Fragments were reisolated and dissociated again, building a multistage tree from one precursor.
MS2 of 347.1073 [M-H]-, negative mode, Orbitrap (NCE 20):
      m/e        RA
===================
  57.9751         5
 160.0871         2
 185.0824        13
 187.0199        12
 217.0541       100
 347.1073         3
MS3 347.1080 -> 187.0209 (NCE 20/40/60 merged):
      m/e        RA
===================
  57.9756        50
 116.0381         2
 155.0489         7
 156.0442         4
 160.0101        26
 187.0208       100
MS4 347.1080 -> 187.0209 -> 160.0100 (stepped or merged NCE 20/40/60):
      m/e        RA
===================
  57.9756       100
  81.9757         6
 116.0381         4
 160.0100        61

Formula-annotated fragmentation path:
C18H15N6S- -(C9H10N3)-> C9H5N3S- -(CHN)-> C8H4N2S-
Candidate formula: C18H16N6S
Putative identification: 1H-benzimidazol-2-ylmethyl 9-ethyl-9H-[1,2,4]triazolo[4,3-a]benzimidazol-3-yl sulfide
Enter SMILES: CCn1c2ccccc2n2c(SCc3nc4ccccc4[nH]3)nnc12
